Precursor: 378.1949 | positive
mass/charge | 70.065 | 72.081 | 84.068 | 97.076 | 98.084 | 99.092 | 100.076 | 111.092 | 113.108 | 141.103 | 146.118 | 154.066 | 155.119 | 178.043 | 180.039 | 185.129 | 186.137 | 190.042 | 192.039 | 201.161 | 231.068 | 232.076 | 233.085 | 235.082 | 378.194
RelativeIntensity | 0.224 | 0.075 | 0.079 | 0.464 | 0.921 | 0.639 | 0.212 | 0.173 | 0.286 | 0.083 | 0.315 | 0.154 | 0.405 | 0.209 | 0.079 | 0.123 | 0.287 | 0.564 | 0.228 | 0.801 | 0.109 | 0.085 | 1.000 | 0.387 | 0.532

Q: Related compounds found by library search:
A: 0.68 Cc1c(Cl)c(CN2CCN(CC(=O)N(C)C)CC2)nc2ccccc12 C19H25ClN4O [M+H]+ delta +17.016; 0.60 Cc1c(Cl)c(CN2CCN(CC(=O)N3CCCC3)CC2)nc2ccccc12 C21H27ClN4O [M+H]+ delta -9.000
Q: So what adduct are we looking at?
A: [M+H]+
Q: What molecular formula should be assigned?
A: C20H28ClN3O2
Q: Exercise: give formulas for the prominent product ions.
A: 233.085 C13H14ClN2+, 201.161 C10H21N2O2+, 98.084 C5H10N2+
Q: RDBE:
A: 8
Q: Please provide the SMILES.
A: c1ccc2nc(CN3CCN(CC(O)COCC)CC3)c(Cl)c(C)c2c1
Q: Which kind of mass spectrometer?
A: Bruker timsTOF Pro 2
Q: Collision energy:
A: 40 eV
Q: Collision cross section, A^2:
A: 197.2
